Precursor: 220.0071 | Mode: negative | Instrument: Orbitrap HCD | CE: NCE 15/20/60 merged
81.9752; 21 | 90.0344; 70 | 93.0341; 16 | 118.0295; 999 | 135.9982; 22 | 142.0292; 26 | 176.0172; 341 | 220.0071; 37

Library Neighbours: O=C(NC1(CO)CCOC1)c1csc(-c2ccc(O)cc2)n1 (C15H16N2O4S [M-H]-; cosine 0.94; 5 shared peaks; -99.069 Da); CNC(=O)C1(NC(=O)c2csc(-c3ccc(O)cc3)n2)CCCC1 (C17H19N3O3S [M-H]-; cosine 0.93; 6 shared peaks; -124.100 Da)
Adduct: [M-H]-
Formula: C10H7NO3S
Fragments: 176.0172 C9H6NOS-
Smiles: O=C(O)c1csc(-c2ccc(O)cc2)n1
